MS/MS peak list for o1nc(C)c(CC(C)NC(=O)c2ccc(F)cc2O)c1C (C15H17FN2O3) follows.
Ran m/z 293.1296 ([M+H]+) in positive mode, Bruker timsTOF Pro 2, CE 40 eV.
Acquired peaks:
strong (>30%): 96.0810 139.0194
medium (5-30%): 81.0571 95.0731 111.0246 138.0918 155.1182
weak (<5%): 94.0653
Collision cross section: 165.8
